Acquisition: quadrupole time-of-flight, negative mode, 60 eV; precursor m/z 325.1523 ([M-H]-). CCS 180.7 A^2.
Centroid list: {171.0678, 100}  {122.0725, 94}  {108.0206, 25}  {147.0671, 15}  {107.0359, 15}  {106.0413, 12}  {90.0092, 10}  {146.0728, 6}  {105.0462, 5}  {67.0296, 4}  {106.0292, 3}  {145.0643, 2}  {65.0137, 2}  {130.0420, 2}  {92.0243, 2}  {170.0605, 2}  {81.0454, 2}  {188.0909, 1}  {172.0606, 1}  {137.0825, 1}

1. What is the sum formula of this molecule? C15H18N8O
2. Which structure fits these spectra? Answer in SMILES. Cc1cc(C)nc(-n2nccc2NC(=O)NCCn2cccn2)n1
